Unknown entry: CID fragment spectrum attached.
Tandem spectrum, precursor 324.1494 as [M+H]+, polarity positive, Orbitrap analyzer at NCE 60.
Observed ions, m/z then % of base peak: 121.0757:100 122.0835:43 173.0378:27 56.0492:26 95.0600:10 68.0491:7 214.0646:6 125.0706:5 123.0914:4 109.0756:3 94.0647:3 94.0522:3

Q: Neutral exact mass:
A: 323.1416
Q: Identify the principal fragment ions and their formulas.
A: 214.0646 C8H12N3O2S+, 173.0378 C6H9N2O2S+, 123.0914 C7H11N2+, 122.0835 C7H10N2+, 121.0757 C7H9N2+, 95.0600 C5H7N2+, 68.0491 C4H6N+, 56.0492 C3H6N+
Q: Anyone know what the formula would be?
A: C14H21N5O2S
Q: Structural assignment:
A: Cc1cnn(CC2CN(S(=O)(=O)c3c(C)nn(C)c3C)C2)c1
